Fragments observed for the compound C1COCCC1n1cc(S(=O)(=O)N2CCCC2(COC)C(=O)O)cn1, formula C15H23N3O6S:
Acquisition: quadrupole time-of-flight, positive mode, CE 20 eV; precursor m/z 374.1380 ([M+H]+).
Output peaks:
major [>30%]: 328.1334 [C14H22N3O4S+] | moderate [5-30%]: 114.0924 [C6H12NO+],342.1121 [C14H20N3O5S+],374.1396 [C15H24N3O6S+] | minor [<5%]: 112.0770 [C6H10NO+],128.0717 [C6H10NO2+],153.1032 [C8H13N2O+],215.0494 [C8H11N2O3S+],314.1177 [C13H20N3O4S+]
